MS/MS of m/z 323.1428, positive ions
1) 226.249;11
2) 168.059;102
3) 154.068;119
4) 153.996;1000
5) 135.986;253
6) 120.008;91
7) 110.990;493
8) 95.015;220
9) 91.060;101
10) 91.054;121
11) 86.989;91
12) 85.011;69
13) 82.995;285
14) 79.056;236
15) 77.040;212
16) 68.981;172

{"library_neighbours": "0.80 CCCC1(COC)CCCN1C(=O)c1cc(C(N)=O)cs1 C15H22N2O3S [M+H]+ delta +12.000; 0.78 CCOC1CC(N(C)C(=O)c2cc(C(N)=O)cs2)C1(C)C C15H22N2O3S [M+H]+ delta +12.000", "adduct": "[M+H]+", "formula": "C16H22N2O3S", "fragments": "153.996 C6H4NO2S+, 110.990 C5H3OS+, 82.995 C4H3S+", "smiles": "CCOC1CC(NC(=O)c2cc(C(N)=O)cs2)C12CCCC2", "instrument": "Bruker timsTOF Pro 2", "collision_energy": "60 eV", "ccs": "263.1"}
